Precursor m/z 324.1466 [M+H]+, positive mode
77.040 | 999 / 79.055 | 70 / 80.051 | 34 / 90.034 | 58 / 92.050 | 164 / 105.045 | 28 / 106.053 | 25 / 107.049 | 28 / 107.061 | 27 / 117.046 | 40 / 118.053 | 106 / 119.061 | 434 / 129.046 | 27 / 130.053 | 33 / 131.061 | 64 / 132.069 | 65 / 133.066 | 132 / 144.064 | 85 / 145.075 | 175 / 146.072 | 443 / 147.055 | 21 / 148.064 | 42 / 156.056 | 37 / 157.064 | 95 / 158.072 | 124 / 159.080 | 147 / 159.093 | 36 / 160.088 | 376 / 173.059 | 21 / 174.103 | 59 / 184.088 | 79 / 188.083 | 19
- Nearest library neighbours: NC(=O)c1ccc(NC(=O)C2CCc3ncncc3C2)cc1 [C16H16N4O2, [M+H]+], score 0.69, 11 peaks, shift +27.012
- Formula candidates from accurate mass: C14H26FNO2S2 (+1.3 ppm), C17H17N5O2 (+3.4 ppm), C9H18F5N5O2 (+3.9 ppm), C14H18F5N3 (-8.6 ppm); 33 CHNOPSFCl formulas within 10 ppm
- Give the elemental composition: C17H17N5O2
- Annotate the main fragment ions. 158.072 C9H8N3+; 92.050 C6H6N+; 77.040 C6H5+
- Report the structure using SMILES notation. CCc1nnnn1-c1ccccc1NC(=O)COc1ccccc1
- Instrument: Bruker timsTOF Pro 2
- CE: 60 eV
